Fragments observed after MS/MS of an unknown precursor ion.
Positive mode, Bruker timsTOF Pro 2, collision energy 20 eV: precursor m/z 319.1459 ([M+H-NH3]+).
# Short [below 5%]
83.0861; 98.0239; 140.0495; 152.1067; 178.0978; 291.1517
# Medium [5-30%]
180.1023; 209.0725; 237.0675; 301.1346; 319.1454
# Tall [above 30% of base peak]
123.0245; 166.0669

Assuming [M+H-NH3]+, subtracting the adduct gives 319.1459 + 16.0193 = 335.1652 Da for the neutral.
Taking C17H22FN3O3 from the 36 candidates at 10 ppm (+1.9 ppm error, RDBE 8).
Given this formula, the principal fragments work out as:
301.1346 C17H18FN2O2+, loss of water (H2O)
237.0675 C11H10FN2O3+, loss of C6H10
209.0725 C10H10FN2O2+, loss of C7H10O
166.0669 C9H9FNO+, loss of C8H11NO2
123.0245 C7H4FO+, loss of C10H16N2O2
Substructure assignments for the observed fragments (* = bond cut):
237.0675 *C(=O)C(CC(N)=O)NC(=O)c1ccccc1F
209.0725 *C(CC(N)=O)NC(=O)c1ccccc1F
166.0669 *CC(*)NC(=O)c1ccccc1F
123.0245 *C(=O)c1ccccc1F
So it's NC(=O)CC(NC(=O)c1ccccc1F)C(=O)NC1CCCCC1, which fits C17H22FN3O3.
